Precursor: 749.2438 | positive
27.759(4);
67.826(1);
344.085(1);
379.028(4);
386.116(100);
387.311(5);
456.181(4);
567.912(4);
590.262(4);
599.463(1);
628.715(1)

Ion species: [2M+Na]+
Which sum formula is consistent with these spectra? C17H21N3O4S
MS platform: Bruker timsTOF Pro 2
Collision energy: 40 eV
Collision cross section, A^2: 281.2
